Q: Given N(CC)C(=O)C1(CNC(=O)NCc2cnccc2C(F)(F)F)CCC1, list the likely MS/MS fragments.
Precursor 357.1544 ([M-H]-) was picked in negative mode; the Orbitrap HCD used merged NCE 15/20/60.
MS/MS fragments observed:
mz <- c(41.9981, 98.0606, 126.0918, 155.1183, 175.0481, 181.0975, 337.1479, 357.1541)
rel_int <- c(20, 11, 25, 26, 13, 100, 4, 7)
ann <- c("CNO-", "C5H8NO-", "C7H12NO-", "C8H15N2O-", "C7H6F3N2-", "C9H13N2O2-", "C16H19F2N4O2-", "C16H20F3N4O2-")
